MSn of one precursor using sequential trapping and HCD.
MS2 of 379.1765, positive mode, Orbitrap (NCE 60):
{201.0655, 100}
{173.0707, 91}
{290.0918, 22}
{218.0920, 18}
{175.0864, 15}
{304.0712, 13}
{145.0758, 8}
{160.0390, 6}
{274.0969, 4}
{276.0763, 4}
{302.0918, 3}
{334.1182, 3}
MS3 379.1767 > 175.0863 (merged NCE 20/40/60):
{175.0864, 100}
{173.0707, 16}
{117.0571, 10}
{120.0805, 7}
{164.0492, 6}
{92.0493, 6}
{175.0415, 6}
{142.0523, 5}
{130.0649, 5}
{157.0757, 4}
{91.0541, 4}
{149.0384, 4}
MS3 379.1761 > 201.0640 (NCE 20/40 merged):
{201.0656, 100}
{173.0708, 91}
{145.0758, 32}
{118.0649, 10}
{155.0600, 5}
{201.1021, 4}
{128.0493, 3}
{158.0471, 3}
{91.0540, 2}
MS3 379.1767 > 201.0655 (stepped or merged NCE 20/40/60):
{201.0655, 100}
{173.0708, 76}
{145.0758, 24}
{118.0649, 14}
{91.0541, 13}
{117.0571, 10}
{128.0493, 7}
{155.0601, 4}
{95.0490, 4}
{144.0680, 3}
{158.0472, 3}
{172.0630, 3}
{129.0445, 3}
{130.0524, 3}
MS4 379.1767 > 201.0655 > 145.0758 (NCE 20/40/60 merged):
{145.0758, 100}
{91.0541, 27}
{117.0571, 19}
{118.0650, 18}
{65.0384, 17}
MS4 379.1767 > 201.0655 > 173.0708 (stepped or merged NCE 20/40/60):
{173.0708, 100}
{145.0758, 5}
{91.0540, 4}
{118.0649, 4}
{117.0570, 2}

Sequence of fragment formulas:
C21H23N4O3+ -(C10H14N2O)-> C11H9N2O2+ -(C2O2)-> C9H9N2+
C21H23N4O3+ -(C10H14N2O)-> C11H9N2O2+ -(CO)-> C10H9N2O+
Adduct	[M+H]+
Formula	C21H22N4O3
Smiles	C(#N)c1ccc(C2C(C(N)=O)=C(C)Nc3c(C)cnc(OCC)c32)c(OC)c1
Name	Finerenone
